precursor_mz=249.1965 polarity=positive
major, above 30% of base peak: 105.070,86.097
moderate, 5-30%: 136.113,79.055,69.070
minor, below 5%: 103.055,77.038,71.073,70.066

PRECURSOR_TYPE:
[M+H]+
Which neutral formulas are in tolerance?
C15H24N2O (+1.5 ppm), C13H29O2P (-5.2 ppm), C14H29ClO (-5.9 ppm), C8H21FN8 (+7.7 ppm); 5 CHNOPSFCl formulas within 10 ppm
Provide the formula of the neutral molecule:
C15H24N2O
Major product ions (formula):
136.113 C9H14N+; 105.070 C8H9+; 103.055 C8H7+; 86.097 C5H12N+; 79.055 C6H7+; 77.038 C6H5+; 69.070 C5H9+
Are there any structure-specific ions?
77.038 = phenyl
In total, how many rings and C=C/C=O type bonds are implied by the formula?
5
Proposed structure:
CN(CCc1ccccc1)C(=O)C(N)C(C)(C)C
Best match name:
2-amino-N,3,3-trimethyl-N-(2-phenylethyl)butanamide
Instrument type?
Bruker timsTOF Pro 2
Which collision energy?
40 eV
CCS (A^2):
155.4
